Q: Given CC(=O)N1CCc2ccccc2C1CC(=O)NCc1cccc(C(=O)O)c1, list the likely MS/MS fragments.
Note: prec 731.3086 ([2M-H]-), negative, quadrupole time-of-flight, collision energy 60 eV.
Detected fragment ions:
(148.0771) 100 = C9H10NO-
(188.1075) 18 = C12H14NO-
(250.1232) 9 = C17H16NO-
(323.1406) 15 = C19H19N2O3-
Collision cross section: 264.5
